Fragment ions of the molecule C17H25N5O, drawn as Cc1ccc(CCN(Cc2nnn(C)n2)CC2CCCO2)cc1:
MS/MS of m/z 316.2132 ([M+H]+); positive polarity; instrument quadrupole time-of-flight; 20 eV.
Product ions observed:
119.0859 (30, C9H11+), 203.1296 (3), 218.1545 (8, C14H20NO+), 220.1702 (71, C14H22NO+), 232.1694 (34, C15H22NO+), 244.1698 (6), 288.2079 (2), 316.2142 (100, C17H26N5O+)
